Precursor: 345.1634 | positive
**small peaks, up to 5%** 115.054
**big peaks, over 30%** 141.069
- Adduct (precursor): [M+H]+
- Formula: C19H24N2O2S
- SMILES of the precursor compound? O=S(=O)(C1CC1)N1CCCN(Cc2cccc3ccccc23)CC1
- Instrument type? Orbitrap ID-X
- CE: 60% (normalized)
